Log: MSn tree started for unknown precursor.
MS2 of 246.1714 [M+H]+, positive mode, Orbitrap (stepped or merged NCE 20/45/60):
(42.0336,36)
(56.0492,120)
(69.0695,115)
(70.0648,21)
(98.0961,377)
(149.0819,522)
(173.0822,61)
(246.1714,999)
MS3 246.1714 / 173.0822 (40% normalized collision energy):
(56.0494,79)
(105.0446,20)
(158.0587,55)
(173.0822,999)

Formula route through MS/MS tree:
C13H20N5+, minus C4H11N gives C9H9N4+
Question: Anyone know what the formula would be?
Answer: C13H19N5
Question: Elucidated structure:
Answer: N1CCC(C)C(N(C)c2ncnc3[nH]ccc23)C1
